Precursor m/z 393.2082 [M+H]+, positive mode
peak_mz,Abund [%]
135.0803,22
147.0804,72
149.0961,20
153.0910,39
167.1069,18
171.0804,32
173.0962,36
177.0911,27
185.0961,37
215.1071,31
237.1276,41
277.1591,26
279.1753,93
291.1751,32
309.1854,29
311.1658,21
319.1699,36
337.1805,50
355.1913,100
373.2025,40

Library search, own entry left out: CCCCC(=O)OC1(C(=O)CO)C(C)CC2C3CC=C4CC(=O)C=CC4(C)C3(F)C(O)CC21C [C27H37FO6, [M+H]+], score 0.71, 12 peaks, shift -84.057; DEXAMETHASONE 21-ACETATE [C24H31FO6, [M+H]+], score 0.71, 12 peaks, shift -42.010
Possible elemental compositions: C15H26F6N4O (-0.4 ppm), C16H33N4O3PS (-0.4 ppm), C26H24N4 (+2.1 ppm), C22H29FO5 (+2.6 ppm), C16H22F2N10 (+3.1 ppm); 36 CHNOPSFCl formulas within 5 ppm
Provide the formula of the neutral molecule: C22H29FO5
What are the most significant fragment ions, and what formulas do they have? 373.2025 C22H29O5+; 355.1913 C19H28FO5+; 279.1753 C17H24FO2+; 237.1276 C17H17O+; 185.0961 C13H13O+; 173.0962 C12H13O+; 153.0910 C9H13O2+; 147.0804 C10H11O+
Instrument: Orbitrap ID-X
Which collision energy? NCE 15%
